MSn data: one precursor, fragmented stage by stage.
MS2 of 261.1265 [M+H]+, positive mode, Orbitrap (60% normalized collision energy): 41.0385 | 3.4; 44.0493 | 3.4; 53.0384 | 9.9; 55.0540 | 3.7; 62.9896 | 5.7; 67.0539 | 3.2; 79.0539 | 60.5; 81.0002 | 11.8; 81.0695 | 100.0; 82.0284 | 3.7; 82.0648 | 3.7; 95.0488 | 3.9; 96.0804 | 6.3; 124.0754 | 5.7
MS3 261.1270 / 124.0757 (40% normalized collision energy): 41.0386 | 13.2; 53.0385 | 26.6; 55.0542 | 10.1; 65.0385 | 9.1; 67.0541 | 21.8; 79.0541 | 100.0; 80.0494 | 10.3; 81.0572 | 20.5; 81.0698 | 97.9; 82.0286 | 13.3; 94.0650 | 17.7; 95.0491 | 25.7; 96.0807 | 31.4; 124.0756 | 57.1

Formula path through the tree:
C11H21N2O3S+, minus C4H11NO2S gives C7H10NO+
formula	C11H20N2O3S
smiles	CS(=O)(=O)CC1CCCN(C(=O)NC2CC2)C1
